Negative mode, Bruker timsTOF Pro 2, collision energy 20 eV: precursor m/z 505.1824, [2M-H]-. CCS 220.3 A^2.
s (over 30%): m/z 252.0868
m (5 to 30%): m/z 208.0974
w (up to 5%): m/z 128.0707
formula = C12H15NO5
smiles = o1c(CNC(=O)C2CCCOC2)ccc1C(=O)O
